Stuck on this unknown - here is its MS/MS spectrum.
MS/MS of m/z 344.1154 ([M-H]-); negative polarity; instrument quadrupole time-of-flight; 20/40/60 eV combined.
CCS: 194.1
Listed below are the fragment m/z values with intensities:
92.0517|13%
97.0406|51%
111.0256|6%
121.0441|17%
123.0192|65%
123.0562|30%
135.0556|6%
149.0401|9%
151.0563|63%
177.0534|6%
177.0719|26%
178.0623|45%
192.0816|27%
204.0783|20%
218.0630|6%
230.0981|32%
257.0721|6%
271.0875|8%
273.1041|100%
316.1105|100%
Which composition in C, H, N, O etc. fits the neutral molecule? C16H16FN5O3
Moieties: amide, benzene ring, furan, aryl fluoride
Any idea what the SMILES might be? Cc1c(C(C)NC(=O)c2cn(CC(N)=O)nn2)oc2ccc(F)cc12
